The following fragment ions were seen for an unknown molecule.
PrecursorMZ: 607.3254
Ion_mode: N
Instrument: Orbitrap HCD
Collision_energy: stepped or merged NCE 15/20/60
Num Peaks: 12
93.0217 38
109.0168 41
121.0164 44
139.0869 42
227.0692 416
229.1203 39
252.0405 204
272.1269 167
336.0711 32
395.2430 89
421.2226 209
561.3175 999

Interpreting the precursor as [M+HCOO]- gives M = 607.3254 - 44.9982, i.e. 562.3272 Da.
Mass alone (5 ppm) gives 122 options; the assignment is C31H42N6O4, error +0.8 ppm, RDBE 14.
Product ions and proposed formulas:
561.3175 C31H41N6O4-, loss of formic acid from the adduct (CH2O2)
421.2226 C24H29N4O3-, loss of C8H14N2O3
252.0405 C13H6N3O3-, loss of C19H37N3O3
Q: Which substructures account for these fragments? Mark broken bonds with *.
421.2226 *C(=O)Nc1ccc(NC(=O)c2ccc(OC3CC(C)(C)N(CC)C(C)(C)C3)cn2)cc1
252.0405 *Oc1ccc(C(=O)Nc2ccc(NC(*)=O)cc2)nc1
Everything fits CCN1C(C)(C)CC(Oc2ccc(C(=O)Nc3ccc(NC(=O)Nc4cc(C(C)(C)C)on4)cc3)nc2)CC1(C)C, a C31H42N6O4 molecule.
